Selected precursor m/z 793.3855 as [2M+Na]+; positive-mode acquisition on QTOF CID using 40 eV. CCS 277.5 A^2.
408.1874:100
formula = C19H26F3N3O2
